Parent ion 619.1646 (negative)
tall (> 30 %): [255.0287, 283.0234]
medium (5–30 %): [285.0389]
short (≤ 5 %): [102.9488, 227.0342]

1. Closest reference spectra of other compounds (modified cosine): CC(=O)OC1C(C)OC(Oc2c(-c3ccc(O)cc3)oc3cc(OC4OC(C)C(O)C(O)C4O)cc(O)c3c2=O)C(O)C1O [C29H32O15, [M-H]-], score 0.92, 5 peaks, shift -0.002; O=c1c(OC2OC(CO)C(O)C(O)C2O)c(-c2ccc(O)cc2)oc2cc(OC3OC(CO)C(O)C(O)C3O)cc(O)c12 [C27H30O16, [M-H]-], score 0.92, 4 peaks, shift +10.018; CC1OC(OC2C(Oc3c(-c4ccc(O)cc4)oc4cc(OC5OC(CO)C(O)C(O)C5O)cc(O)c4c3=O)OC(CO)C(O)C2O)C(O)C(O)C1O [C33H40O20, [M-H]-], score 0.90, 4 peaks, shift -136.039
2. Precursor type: [M-H]-
3. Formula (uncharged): C29H32O15
4. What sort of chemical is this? Flavonoid glycosides
5. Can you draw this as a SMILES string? CC(=O)OC1C(O)C(C)OC(Oc2c(-c3ccc(O)cc3)oc3cc(OC4OC(C)C(O)C(O)C4O)cc(O)c3c2=O)C1O
6. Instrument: Orbitrap ID-X
7. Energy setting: NCE 60
